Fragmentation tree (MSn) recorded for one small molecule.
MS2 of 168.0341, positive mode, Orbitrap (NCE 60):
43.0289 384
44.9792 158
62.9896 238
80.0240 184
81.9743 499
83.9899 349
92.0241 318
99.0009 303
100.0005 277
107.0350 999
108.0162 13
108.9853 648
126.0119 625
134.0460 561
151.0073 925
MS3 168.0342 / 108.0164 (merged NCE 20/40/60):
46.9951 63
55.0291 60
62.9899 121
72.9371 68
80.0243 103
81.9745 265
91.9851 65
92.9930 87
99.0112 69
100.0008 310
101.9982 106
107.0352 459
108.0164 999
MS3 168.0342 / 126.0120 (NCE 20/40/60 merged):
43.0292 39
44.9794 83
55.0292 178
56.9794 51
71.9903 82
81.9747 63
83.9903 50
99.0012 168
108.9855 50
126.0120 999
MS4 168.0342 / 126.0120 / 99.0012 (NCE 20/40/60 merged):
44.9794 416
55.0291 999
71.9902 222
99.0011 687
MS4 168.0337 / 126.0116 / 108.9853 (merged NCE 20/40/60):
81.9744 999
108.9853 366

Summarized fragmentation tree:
C5H6N5S+, minus CH2N2 gives C4H4N3S+, minus CHN gives C3H3N2S+
C5H6N5S+, minus CH2N2 gives C4H4N3S+, minus H3N gives C4HN2S+
Q: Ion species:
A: [M+H]+
Q: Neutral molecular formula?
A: C5H5N5S
Q: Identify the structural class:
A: Organoheterocyclic compounds > Imidazopyrimidines > Purines and purine derivatives
Q: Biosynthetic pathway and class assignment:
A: Alkaloids > Pseudoalkaloids
Q: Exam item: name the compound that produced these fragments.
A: 6-Thioguanine
Q: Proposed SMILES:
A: c12[nH]cnc1nc(N)nc2S
Q: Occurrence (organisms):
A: Paris polyphylla
